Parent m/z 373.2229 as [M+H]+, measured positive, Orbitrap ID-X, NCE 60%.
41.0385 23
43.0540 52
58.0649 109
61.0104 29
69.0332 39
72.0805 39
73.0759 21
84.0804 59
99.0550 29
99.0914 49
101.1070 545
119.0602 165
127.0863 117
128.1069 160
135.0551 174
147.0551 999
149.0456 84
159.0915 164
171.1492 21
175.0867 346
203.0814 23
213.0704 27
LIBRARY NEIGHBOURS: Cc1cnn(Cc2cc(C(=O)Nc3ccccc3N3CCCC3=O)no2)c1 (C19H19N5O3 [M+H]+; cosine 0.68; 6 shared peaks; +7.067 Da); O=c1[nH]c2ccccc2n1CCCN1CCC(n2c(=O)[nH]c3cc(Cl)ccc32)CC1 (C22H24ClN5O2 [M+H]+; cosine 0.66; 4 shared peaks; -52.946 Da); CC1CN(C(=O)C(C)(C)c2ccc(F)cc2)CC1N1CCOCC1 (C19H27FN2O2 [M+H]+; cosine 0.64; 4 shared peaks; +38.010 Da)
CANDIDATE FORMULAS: C20H36O2S2 (-0.1 ppm), C20H28N4O3 (-1.4 ppm), C19H36Cl2F2 (-1.6 ppm), C19H32O7 (+2.2 ppm), C20H31ClF2N2 (+3.3 ppm); 26 CHNOPSFCl formulas within 5 ppm
FORMULA: C20H28N4O3
SMILES: CC(C)C(=O)N1CCCN(C(=O)Nc2ccccc2N2CCCC2=O)CC1
